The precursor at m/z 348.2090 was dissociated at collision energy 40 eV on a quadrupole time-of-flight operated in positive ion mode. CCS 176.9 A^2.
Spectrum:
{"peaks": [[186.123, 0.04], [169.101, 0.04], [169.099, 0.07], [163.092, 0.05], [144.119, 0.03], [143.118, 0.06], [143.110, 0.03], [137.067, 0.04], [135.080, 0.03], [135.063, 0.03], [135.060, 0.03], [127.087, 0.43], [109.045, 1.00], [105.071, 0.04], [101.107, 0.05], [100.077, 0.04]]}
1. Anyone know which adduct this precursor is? [M+H]+
2. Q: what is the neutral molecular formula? C19H26FN3O2
3. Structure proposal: CC(=O)N1CCCN(C(=O)NC(c2ccc(F)cc2)C2CCC2)CC1
